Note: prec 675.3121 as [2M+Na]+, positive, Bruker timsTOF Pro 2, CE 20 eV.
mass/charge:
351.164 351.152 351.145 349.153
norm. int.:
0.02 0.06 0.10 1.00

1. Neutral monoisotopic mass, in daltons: 326.1630
2. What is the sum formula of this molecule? C19H22N2O3
3. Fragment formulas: 349.153 C19H22N2NaO3+
